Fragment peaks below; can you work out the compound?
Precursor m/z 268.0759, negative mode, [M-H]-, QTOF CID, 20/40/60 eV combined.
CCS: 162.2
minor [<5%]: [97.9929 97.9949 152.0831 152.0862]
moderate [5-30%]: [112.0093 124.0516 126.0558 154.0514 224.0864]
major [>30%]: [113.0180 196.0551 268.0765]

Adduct [M-H]- -> M = 268.0759 + 1.0073 = 269.0832 Da
How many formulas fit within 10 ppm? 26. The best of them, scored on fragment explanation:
C11H15N3O3S -0.9 ppm, 100%
C9H17FNO5P +1.3 ppm, 100%
C13H16ClNO3 +4.9 ppm, 100%
Candidates C11H15N3O3S and C13H16ClNO3 share identical fragment coverage; final call C11H15N3O3S (-0.9 ppm, RDBE 6).
So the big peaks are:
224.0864 C10H14N3OS-, loss of carbon dioxide (CO2)
196.0551 C8H10N3OS-, loss of C3H4O2
154.0514 C7H8NO3-, loss of C4H6N2S
126.0558 C6H8NO2-, loss of C5H6N2OS
113.0180 C4H5N2S-, loss of C7H9NO3
Fragment-to-structure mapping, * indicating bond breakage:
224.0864 *C1CCCN1CC(=O)Nc1nc(C)cs1
196.0551 *CCN(*)CC(=O)Nc1nc(C)cs1
154.0514 *C(=O)CN1CCCC1C(=O)O
126.0558 *CN1CCCC1C(=O)O
Everything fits Cc1csc(NC(=O)CN2CCCC2C(=O)O)n1, a C11H15N3O3S molecule.
